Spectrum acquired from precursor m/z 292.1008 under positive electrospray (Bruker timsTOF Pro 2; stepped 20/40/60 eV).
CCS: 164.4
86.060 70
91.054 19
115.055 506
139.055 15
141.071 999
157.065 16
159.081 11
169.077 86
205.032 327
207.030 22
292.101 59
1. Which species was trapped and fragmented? [M+H]+
2. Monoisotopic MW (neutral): 291.0929
3. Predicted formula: C15H17NO3S
4. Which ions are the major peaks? 205.032 C11H9O2S+; 141.071 C11H9+; 86.060 C4H8NO+
5. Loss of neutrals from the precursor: C4H9NO (morpholine) to 205.032
6. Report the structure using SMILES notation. c1cc(C)cc2ccc(S(=O)(=O)N3CCOCC3)cc12
7. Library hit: 4-[(6-methylnaphthalen-2-yl)sulfonyl]morpholine
